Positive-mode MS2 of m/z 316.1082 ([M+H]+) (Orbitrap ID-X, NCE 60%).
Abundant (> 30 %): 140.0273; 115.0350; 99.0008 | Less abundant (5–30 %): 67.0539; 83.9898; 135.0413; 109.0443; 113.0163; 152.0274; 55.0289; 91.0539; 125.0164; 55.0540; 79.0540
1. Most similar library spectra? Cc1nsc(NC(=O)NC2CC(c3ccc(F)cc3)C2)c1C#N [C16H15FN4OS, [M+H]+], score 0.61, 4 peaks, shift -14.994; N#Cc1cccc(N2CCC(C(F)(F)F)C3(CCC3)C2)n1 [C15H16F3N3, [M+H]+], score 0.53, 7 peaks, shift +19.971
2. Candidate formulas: C19H13N3O2 (+0.5 ppm), C14H16F3N3S (-2.5 ppm), C10H19ClFN3O5 (+3.8 ppm), C14H13F4N3O (+4.6 ppm); 26 CHNOPSFCl formulas within 5 ppm
3. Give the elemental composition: C14H16F3N3S
4. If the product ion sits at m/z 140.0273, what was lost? C9H11F3
5. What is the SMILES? Cc1nsc(N2CCC(C(F)(F)F)C3(CCC3)C2)c1C#N
